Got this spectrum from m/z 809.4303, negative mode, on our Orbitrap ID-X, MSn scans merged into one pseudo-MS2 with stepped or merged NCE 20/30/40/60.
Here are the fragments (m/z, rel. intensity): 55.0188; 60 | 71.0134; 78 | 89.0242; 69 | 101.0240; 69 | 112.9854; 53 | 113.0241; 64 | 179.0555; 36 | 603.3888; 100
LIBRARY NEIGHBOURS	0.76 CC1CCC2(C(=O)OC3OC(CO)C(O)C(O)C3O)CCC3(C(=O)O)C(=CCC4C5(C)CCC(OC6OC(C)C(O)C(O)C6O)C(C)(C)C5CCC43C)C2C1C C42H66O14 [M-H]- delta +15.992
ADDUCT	[M-H]-
NEUTRAL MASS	810.4402
FORMULA	C42H66O15
FRAGMENTS	603.3888 C35H55O8-, 113.0241 C5H5O3-, 101.0240 C4H5O3-, 89.0242 C3H5O3-, 71.0134 C3H3O2-
NP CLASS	Terpenoids / Triterpenoids / Ursane and Taraxastane triterpenoids
GROUPS	carboxylic acid; ester; alcohol; glycoside
SMILES	CC1CCC2(C(=O)OC3OC(CO)C(O)C(O)C3O)CCC3(C(=O)O)C(=CCC4C5(C)CCC(OC6OC(CO)C(O)C(O)C6O)C(C)(C)C5CCC43C)C2C1C
